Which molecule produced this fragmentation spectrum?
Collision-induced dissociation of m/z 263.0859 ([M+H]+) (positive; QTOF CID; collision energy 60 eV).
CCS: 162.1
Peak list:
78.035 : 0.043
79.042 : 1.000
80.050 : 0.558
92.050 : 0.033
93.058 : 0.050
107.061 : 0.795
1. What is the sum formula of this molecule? C13H14N2O2S
2. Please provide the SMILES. Cc1ccccc1S(=O)(=O)NCc1cccnc1
